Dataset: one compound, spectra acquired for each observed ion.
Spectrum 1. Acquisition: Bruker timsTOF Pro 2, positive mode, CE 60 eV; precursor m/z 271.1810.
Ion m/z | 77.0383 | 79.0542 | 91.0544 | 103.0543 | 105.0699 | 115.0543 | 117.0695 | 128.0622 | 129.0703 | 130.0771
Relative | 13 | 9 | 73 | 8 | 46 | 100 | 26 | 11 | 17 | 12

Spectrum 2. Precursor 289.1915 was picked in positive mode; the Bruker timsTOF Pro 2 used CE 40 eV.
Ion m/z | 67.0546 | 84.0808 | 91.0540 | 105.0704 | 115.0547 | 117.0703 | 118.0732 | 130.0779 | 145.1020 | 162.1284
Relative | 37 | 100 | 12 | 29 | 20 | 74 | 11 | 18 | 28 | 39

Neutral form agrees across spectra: 288.1843 from 271.1810 as [M+H-H2O]+, 288.1842 from 289.1915 as [M+H]+.
formula: C17H24N2O2
fragments: from the [M+H-H2O]+ precursor, 129.0703 C10H9+, 117.0695 C9H9+, 115.0543 C9H7+, 105.0699 C8H9+, 91.0544 C7H7+
smiles: Cc1ccccc1C1(CNC(=O)NCC2(O)CCC2)CC1
